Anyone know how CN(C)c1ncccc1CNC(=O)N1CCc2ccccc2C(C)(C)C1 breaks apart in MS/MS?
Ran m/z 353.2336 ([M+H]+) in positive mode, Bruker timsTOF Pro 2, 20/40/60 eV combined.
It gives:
Dominant [30-100%]	135.0922 / 178.0980 / 123.0921 / 92.0500
Intermediate [5-30%]	353.2344 / 176.1439 / 117.0695 / 202.1231
Minor [0-5%]	146.0968 / 159.1173 / 108.0685 / 91.0547 / 115.0547 / 121.0763 / 94.0656
